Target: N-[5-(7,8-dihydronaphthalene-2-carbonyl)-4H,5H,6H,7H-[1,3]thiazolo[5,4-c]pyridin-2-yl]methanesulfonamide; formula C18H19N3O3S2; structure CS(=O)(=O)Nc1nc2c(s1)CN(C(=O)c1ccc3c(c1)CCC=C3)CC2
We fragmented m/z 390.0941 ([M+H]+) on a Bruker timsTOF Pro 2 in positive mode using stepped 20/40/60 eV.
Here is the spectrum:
157.0653 100
390.0948 20
128.0624 18
129.0701 16
127.0546 6
311.1087 6
139.0328 5
217.0104 4
310.1017 4
154.0437 4
CCS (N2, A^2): 200.2
